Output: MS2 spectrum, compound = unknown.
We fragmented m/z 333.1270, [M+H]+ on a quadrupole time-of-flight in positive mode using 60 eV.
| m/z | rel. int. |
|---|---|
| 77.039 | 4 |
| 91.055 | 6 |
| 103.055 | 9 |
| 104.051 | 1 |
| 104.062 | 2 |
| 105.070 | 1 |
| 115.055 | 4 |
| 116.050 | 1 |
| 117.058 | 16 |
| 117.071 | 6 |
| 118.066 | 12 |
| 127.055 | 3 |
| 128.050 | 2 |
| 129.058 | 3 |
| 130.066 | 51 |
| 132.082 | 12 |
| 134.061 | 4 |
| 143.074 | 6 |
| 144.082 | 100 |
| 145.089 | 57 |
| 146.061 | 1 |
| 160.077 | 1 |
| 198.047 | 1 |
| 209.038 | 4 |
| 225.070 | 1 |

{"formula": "C17H20N2O3S", "name": "1-[2-(2-methylphenoxy)ethyl]-2,3-dihydro-1H-indole-5-sulfonamide", "smiles": "c1cc2c(cc1S(N)(=O)=O)CCN2CCOc1ccccc1C"}
